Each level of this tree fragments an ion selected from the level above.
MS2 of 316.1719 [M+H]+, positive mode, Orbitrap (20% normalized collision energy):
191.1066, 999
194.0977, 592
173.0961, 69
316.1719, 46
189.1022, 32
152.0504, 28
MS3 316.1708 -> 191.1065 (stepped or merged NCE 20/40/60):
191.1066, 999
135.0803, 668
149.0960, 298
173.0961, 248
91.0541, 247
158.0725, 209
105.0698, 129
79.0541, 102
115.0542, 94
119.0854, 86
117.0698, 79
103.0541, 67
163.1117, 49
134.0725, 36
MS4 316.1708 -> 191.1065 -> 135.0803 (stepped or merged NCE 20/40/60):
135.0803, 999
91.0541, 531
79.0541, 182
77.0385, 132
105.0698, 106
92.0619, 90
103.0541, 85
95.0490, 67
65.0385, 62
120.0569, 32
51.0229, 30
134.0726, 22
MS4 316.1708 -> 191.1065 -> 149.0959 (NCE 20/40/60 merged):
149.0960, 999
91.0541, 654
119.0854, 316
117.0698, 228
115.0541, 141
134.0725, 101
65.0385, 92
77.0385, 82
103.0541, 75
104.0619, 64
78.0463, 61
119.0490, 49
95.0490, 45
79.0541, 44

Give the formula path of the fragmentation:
C19H23FNO2+ -(C7H8FN)-> C12H15O2+ -(C3H4O)-> C9H11O+
C19H23FNO2+ -(C7H8FN)-> C12H15O2+ -(C2H2O)-> C10H13O+
{"formula": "C19H22FNO2", "smiles": "COc1ccc(CCCC(=O)Nc2cccc(F)c2C)c(C)c1"}
